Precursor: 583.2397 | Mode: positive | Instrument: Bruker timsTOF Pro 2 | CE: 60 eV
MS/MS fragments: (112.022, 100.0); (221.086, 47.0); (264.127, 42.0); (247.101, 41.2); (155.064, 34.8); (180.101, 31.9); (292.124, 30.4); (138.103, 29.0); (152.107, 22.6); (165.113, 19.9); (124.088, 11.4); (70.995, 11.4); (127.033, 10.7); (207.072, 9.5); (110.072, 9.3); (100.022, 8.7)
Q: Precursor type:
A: [2M+H]+
Q: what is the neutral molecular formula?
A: C13H17N5OS
Q: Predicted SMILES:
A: Cc1nc(CN2CCN(c3cnn(C)c3)C(=O)C2)cs1
Q: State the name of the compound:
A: 4-[(2-methyl-1,3-thiazol-4-yl)methyl]-1-(1-methyl-1H-pyrazol-4-yl)piperazin-2-one
